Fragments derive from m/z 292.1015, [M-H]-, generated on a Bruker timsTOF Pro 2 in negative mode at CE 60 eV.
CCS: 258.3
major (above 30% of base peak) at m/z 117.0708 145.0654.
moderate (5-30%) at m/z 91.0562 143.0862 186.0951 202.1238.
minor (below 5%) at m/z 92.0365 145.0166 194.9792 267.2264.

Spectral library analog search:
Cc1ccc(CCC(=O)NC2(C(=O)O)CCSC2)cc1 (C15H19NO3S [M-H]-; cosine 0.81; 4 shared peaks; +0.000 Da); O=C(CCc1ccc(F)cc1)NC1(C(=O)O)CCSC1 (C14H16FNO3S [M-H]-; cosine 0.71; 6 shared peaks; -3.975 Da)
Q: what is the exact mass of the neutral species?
293.1086
Formula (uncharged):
C15H19NO3S
Which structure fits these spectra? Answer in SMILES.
Cc1cccc(CCC(=O)NC2(C(=O)O)CCSC2)c1
